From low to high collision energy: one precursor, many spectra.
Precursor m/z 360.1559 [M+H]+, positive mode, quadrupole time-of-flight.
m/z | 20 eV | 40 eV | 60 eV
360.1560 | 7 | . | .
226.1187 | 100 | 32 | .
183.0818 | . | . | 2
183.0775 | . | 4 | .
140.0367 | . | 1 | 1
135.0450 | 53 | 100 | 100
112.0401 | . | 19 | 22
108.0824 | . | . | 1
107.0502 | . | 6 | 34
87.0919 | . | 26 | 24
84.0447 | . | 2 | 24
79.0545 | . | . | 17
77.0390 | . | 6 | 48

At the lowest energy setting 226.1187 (C10H16N3O3+) is the base peak; at the highest, 135.0450 (C8H7O2+) is.
- Key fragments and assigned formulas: 226.1187 C10H16N3O3+, 135.0450 C8H7O2+, 112.0401 C5H6NO2+, 107.0502 C7H7O+, 87.0919 C4H11N2+, 84.0447 C4H6NO+, 79.0545 C6H7+, 77.0390 C6H5+
- What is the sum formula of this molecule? C18H21N3O5
- Elucidated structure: Cc1ccc(C(=O)N2CCN(C(=O)CN3C(=O)CCC3=O)CC2)c(O)c1
